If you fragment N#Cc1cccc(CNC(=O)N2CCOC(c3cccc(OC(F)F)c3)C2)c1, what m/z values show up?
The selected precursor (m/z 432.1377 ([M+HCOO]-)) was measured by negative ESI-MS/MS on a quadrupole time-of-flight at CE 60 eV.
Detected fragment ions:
m/z (Th) | Height (%) | annotation
148.0766 | 100 | C9H10NO-
121.0300 | 43 | C7H5O2-
135.0450 | 42 | C8H7O2-
185.0422 | 29 | C9H7F2O2-
102.0353 | 27 | C7H4N-
198.0741 | 22 | C10H10F2NO-
148.0838 | 14 | 
165.0355 | 12 | C9H6FO2-
CCS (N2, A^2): 198.9
